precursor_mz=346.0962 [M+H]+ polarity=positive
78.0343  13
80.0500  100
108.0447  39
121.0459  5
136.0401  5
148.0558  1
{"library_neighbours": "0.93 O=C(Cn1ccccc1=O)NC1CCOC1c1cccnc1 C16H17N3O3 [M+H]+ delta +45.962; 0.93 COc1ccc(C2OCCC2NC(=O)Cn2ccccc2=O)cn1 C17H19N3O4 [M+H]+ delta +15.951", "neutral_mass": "345.0880", "formula": "C17H16ClN3O3", "fragments": "136.0401 C7H6NO2+; 108.0447 C6H6NO+; 80.0500 C5H6N+; 78.0343 C5H4N+", "smiles": "c1ccc(=O)n(CC(=O)NC2CCN(c3cccc(Cl)c3)C2=O)c1", "instrument": "Bruker timsTOF Pro 2", "collision_energy": "60 eV", "ccs": "254.2"}
